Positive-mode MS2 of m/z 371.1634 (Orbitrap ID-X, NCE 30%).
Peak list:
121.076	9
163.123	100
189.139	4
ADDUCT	[M+H]+
CANDIDATE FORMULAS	C20H23ClN4O (+0.2 ppm), C12H24ClF5N4O (+0.7 ppm), C11H27N6O4PS (+2.5 ppm), C17H29ClF2O2S (+4.4 ppm), C10H24ClFN10S (-4.7 ppm); 46 CHNOPSFCl formulas within 5 ppm
FORMULA	C20H23ClN4O
FRAGMENTS	163.123 C10H15N2+; 121.076 C7H9N2+
SMILES	CC(C)n1cc2c(n1)C(NC(=O)Cc1c[nH]c3cccc(Cl)c13)CCC2
NAME	2-(4-chloro-1H-indol-3-yl)-N-[2-(propan-2-yl)-4,5,6,7-tetrahydro-2H-indazol-7-yl]acetamide
